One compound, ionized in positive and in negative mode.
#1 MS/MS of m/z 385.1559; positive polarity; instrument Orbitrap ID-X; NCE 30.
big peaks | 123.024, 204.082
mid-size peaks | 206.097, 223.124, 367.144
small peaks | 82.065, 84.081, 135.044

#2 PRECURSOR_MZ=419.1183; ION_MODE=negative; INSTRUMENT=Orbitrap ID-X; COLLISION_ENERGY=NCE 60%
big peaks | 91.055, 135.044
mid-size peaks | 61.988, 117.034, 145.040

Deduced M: 384.1486 from 385.1559 as [M+H]+; 384.1489 from 419.1183 as [M+Cl]-.
1. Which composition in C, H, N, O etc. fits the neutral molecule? C21H21FN2O4
2. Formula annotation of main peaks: from the [M+H]+ precursor, 367.144 C21H20FN2O3+; 223.124 C12H16FN2O+; 206.097 C12H13FNO+; 204.082 C12H11FNO+; 123.024 C7H4FO+
3. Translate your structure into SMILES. O=C(Cc1cccc(C(=O)O)c1)NC1CCN(C(=O)c2ccccc2F)CC1
